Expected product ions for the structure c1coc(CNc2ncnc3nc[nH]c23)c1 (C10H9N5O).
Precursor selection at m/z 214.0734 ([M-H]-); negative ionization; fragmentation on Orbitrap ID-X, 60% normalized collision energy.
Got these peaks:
│ mz │ RelativeIntensity [%] │ ion │
│ 65.014 │ 4 │  │
│ 66.009 │ 8 │  │
│ 79.017 │ 7 │  │
│ 90.009 │ 3 │  │
│ 92.025 │ 14 │  │
│ 106.028 │ 28 │  │
│ 107.036 │ 28 │  │
│ 117.020 │ 25 │ C5HN4- │
│ 132.031 │ 88 │ C5H2N5- │
│ 133.039 │ 100 │ C5H3N5- │
│ 134.047 │ 39 │ C5H4N5- │
│ 144.031 │ 4 │  │
